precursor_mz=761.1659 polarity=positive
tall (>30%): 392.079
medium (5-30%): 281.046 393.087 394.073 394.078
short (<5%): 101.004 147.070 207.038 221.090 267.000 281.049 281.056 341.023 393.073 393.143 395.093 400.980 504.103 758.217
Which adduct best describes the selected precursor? [2M+Na]+
Which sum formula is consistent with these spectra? C19H16ClN3O3
Note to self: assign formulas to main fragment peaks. 101.004 C7HO+
Structure, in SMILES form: CN1C(=O)c2ccccc2N2C(=O)CCC12C(=O)Nc1ccc(Cl)cc1
MS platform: Bruker timsTOF Pro 2
Energy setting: 20/40/60 eV combined
CCS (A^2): 252.7
